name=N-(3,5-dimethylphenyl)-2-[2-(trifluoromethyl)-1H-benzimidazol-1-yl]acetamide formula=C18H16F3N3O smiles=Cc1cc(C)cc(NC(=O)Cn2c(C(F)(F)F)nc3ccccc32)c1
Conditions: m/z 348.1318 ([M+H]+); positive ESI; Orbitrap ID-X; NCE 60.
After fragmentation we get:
mz_values = [187.048,186.033,162.091,147.068,134.096,119.085,119.073,117.070,107.085,106.077,105.070,91.054,79.054]
intensity_values = [14,4,3,25,100,10,11,10,28,4,7,7,2]
